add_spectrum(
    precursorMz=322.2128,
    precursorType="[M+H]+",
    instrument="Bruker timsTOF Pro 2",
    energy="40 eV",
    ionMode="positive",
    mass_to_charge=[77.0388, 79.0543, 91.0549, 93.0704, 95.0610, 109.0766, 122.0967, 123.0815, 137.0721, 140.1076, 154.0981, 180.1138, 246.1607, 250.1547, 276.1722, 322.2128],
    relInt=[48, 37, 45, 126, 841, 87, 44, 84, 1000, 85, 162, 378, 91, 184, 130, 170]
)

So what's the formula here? C17H27N3O3. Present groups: amide, imidazole. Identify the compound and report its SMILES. CCOC1CC(NC(=O)CCc2cncn2C)C12CCOCC2.
